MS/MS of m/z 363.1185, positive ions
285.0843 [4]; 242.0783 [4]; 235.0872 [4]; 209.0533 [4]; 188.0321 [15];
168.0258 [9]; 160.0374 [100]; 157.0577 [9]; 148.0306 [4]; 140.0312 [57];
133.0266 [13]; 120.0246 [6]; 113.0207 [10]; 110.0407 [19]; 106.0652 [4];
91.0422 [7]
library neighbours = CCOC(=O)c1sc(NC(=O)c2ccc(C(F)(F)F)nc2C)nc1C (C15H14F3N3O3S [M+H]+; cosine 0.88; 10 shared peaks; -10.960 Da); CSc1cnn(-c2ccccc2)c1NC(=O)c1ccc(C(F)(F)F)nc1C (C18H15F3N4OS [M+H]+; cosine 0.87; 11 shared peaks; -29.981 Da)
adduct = [M+H]+
neutral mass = 362.1103
candidate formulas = C16H13F3N6O (+2.6 ppm), C18H19FN2O3S (+3.3 ppm), C18H19F5S (-4.3 ppm), C26H18S (-4.7 ppm), C12H24ClFN2O5S (+9.3 ppm); 116 CHNOPSFCl formulas within 10 ppm
formula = C16H13F3N6O
fragments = 188.0321 C8H5F3NO+, 160.0374 C7H5F3N+, 140.0312 C7H4F2N+
smiles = Cc1nc(C(F)(F)F)ccc1C(=O)NC(c1ccccc1)c1nnn[nH]1
name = 2-methyl-N-[phenyl(1H-1,2,3,4-tetrazol-5-yl)methyl]-6-(trifluoromethyl)pyridine-3-carboxamide
instrument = Bruker timsTOF Pro 2
collision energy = 60 eV
ccs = 186.8
